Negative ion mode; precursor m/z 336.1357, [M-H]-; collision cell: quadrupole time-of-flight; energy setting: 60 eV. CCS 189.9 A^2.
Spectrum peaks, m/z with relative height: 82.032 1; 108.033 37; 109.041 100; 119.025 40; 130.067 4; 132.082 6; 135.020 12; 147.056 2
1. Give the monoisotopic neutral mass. 337.1426
2. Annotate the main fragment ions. 119.025 C6H3N2O-, 109.041 C5H5N2O-, 108.033 C5H4N2O-
3. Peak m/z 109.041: C5H5N2O-
4. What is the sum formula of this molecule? C19H19N3O3
5. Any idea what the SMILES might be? O=C(Nc1cnccc1O)C1CC(=O)N(c2ccc3c(c2)CCC3)C1
